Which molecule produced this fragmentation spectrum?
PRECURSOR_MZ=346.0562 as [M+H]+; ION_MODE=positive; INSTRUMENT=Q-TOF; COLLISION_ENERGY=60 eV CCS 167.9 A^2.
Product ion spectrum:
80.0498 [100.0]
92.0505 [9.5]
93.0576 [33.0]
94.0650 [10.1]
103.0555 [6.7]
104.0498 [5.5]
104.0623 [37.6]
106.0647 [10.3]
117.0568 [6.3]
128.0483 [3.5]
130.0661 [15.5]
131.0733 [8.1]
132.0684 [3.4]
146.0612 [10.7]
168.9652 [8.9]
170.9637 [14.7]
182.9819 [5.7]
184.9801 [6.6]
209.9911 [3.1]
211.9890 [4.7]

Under [M+H]+, neutral M equals 346.0562 - 1.0073 = 345.0489 Da.
Elemental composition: C16H16BrN3O, +3.6 ppm, RDBE 10.
Peak-by-peak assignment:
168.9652 C7H6Br+, loss of C9H11N3O
146.0612 C9H8NO+, loss of C7H9BrN2
131.0733 C9H9N+, loss of C7H8BrN2O
130.0661 C9H8N+, loss of C7H9BrN2O
106.0647 C7H8N+, loss of C9H9BrN2O
94.0650 C6H8N+, loss of C10H9BrN2O
93.0576 C6H7N+, loss of C10H10BrN2O
92.0505 C6H6N+, loss of C10H11BrN2O
80.0498 C5H6N+, loss of C11H11BrN2O
Assign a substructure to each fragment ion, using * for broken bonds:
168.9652 *C(*)c1ccccc1Br
94.0650 *Cc1ccncc1
93.0576 *Cc1ccncc1
92.0505 *Cc1ccncc1
Our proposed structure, O=C1NCCN(Cc2ccncc2)C1c1ccccc1Br, matches the formula C16H16BrN3O.
